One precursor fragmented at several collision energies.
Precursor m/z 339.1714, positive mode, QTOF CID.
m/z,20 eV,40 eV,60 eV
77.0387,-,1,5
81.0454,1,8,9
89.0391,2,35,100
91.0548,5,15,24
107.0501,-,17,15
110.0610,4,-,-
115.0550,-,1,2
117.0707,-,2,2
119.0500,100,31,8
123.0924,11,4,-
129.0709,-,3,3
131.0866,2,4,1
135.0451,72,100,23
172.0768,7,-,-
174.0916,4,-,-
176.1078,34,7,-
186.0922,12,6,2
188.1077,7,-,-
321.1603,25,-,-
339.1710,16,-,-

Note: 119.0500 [C8H7O+] is the top peak at low CE, replaced by 89.0391 [C7H5+] once the energy is high.
- Precursor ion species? [M+H]+
- Suggest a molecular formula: C20H22N2O3
- Annotated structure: CN1C(=O)CC(CNC(=O)c2cccc(CO)c2)C1c1ccccc1
